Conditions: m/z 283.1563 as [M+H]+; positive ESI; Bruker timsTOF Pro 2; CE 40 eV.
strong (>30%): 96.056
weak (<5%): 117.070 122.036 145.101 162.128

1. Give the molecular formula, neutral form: C16H18N4O
2. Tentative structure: CC1(C)CC1(NC(=O)Nc1ccnnc1)c1ccccc1
